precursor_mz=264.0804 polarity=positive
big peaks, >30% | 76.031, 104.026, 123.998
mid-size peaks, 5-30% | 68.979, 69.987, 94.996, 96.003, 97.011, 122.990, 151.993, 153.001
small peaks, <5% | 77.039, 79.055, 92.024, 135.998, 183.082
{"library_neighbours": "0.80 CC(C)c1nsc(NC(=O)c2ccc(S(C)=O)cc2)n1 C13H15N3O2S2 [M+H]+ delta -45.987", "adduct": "[M+H]+", "formula": "C12H13N3O2S", "rdbe": "8", "groups": "amide; benzene ring; pyrazole", "smiles": "Cc1n[nH]cc1NC(=O)c1ccc(S(C)=O)cc1", "instrument": "Bruker timsTOF Pro 2", "collision_energy": "60 eV", "ccs": "173.4"}
